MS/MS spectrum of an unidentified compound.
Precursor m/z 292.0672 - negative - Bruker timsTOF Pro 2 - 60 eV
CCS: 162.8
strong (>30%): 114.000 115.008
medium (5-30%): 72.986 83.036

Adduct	[M-H]-
Formula	C12H12FN5OS
Smiles	Nc1nnc(SC2CCN(c3ccccc3F)C2=O)[nH]1
